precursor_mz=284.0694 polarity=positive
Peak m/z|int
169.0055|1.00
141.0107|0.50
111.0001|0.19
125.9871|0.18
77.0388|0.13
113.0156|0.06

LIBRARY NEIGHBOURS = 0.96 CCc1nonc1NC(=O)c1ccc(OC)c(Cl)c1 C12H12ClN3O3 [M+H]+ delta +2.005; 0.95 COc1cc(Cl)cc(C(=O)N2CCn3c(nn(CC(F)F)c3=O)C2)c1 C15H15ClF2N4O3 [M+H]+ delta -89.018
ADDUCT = [M+H]+
CANDIDATE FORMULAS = C13H14ClNO4 (+3.5 ppm), C11H19ClFNS2 (-3.6 ppm), C7H6F5N7 (+5.8 ppm); 40 CHNOPSFCl formulas within 10 ppm
FORMULA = C13H14ClNO4
FRAGMENTS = 169.0055 C8H6ClO2+; 141.0107 C7H6ClO+; 111.0001 C6H4Cl+
DIAGNOSTIC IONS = 77.0388 = phenyl
SMILES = COc1cc(C(=O)N2CCC(C(=O)O)C2)ccc1Cl
INSTRUMENT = Bruker timsTOF Pro 2
COLLISION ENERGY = 40 eV
CCS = 163.6
